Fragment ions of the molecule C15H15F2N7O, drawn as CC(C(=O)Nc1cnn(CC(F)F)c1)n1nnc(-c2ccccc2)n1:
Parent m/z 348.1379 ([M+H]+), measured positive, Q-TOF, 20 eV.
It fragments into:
mz|Intensity|label
104.0498|38|
145.0766|55|
147.0614|24|
147.0921|71|
174.0479|174|C6H6F2N3O+
174.0845|20|C7H10F2N3+
216.0823|32|
217.0896|32|
292.1371|76|
320.1322|1000|
Collision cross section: 190.1
